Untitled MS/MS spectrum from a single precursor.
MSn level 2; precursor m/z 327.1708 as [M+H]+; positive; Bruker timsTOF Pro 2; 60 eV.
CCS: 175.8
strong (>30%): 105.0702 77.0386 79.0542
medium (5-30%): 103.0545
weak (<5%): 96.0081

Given [M+H]+, one obtains M = 327.1708 - 1.0073 = 326.1635 Da.
Mass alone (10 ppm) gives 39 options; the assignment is C19H22N2O3, error +1.5 ppm, RDBE 10.
MS2 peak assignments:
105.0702 C8H9+, loss of C11H14N2O3
103.0545 C8H7+, loss of C11H16N2O3
96.0081 C4H2NO2+, loss of C15H21NO
79.0542 C6H7+, loss of C13H16N2O3
77.0386 C6H5+, loss of C13H18N2O3; phenyl
Explained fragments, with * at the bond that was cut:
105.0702 *Cc1cccc(C)c1
103.0545 *Cc1cccc(C)c1
96.0081 *C(=O)c1ncoc1*
79.0542 *c1cccc(*)c1
Solution: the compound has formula C19H22N2O3 and SMILES C1CCC(c2ocnc2C(=O)N(Cc2cccc(C)c2)C2CC2)O1.
